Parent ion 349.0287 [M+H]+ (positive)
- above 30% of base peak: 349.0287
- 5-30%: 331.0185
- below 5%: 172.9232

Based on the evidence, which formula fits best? C14H13BrN4O2
Precursor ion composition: C14H14BrN4O2+
Major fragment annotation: 331.0185 C14H12BrN4O+, 172.9232 C5H2BrO2+
Detected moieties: amide; pyridine; furan; aryl bromide
Structure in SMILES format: CC(C)c1nc2c(NC(=O)c3ccc(Br)o3)cccn2n1
Which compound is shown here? 5-BROMO-N-[2-(PROPAN-2-YL)-[1,2,4]TRIAZOLO[1,5-A]PYRIDIN-8-YL]FURAN-2-CARBOXAMIDE
Instrument: Orbitrap ID-X
Collision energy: NCE 20
